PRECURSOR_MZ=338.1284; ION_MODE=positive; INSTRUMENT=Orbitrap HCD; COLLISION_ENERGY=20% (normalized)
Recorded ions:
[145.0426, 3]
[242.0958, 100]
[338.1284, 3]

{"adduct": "[M+H]+", "neutral_mass": "337.1209", "formula": "C14H19N5O3S", "rdbe": "8", "groups": "sulfonamide, piperidine, imidazole, pyrimidine", "smiles": "n1cccnc1OC1CCCN(S(=O)(=O)c2cn(C)c(C)n2)C1"}
